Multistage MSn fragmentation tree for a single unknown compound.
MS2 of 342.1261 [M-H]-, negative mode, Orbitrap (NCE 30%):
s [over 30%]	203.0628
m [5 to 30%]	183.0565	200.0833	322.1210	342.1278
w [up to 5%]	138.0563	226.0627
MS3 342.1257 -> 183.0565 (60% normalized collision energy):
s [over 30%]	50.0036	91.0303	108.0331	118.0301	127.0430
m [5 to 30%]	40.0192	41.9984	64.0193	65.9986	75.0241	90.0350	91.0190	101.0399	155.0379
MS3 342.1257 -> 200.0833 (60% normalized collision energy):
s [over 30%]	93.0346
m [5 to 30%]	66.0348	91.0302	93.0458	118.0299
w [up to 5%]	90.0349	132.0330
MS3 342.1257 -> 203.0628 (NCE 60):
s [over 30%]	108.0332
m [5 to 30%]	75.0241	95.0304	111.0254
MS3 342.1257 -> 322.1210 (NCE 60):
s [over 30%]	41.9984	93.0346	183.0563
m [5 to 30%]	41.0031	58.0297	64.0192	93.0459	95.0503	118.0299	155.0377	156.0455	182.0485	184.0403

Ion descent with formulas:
C18H17FN3O3- -(C7H10FNO2)-> C11H7N2O-
C18H17FN3O3- -(C7H7FO2)-> C11H10N3O-
C18H17FN3O3- -(C7H9NO2)-> C11H8FN2O-
C18H17FN3O3- -(FH)-> C18H16N3O3-
Formula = C18H18FN3O3
Smiles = O=C(CC1CCCC(=O)N1)Nc1ccc(Oc2ccccc2F)nc1
